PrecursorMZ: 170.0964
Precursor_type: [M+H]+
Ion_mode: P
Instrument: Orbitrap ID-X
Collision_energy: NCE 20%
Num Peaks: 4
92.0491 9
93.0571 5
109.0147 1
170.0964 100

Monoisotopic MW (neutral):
169.0891
Formula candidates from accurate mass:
C12H11N (-0.2 ppm)
Formula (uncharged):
C12H11N
Calculated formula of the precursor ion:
C12H12N+
Which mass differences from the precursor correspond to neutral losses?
C6H6 (benzene) to 92.0491
Which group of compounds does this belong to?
Benzenoids > Benzene and substituted derivatives
Proposed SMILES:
c1cccc(Nc2ccccc2)c1
Annotated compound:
Diphenylamine
